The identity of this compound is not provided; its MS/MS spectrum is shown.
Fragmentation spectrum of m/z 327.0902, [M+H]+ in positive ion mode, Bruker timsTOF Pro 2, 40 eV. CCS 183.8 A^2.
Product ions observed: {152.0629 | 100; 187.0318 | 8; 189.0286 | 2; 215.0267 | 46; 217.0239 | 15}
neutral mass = 326.0822
precursor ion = C18H16ClN2O2+
fragments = 215.0267 C13H8ClO+, 187.0318 C12H8Cl+, 152.0629 C12H8+
formula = C18H15ClN2O2
rdbe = 12
groups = amide, benzene ring, aryl chloride
smiles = Cc1noc(C)c1NC(=O)c1cc(-c2ccccc2)ccc1Cl
